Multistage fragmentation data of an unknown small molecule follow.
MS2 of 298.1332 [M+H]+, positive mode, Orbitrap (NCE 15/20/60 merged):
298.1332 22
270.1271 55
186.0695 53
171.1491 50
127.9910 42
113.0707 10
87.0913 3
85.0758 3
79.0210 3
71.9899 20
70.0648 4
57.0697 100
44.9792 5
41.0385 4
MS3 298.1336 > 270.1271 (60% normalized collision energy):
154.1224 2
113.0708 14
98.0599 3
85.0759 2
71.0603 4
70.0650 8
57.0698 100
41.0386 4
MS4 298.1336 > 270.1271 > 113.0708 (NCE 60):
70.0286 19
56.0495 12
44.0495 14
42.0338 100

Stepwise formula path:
C12H20N5O2S+ -(N2)-> C12H20N3O2S+ -(C7H11NOS)-> C5H9N2O+
Formula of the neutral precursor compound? C12H19N5O2S
Best-matching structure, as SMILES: CC(C)(C)C(=O)N1CCN(C(=O)Nc2cnns2)CC1
